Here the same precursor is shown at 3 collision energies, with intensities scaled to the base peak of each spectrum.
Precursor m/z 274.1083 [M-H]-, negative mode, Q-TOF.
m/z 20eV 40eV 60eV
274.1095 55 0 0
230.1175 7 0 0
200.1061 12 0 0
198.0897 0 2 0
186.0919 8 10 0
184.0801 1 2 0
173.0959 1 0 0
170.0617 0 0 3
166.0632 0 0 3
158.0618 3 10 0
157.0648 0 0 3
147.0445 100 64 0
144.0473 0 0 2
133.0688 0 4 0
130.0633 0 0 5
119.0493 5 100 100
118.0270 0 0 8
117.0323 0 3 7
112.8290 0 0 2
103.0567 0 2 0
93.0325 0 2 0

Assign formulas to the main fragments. 200.1061 C13H14NO-, 186.0919 C12H12NO-, 119.0493 C8H7O-. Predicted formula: C15H17NO4. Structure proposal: O=C(O)CC1CN(Cc2coc3ccccc23)CCO1.
